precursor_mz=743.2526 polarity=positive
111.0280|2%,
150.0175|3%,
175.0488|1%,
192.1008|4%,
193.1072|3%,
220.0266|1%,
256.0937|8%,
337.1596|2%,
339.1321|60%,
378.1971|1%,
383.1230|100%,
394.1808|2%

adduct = [2M+Na]+
neutral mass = 360.1321
formula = C18H20N2O6
smiles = o1nc(C)cc1C(=O)N1CCc2cc(OC)c(OC)cc2C1CC(=O)O
instrument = Bruker timsTOF Pro 2
collision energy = 40 eV
ccs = 259.6
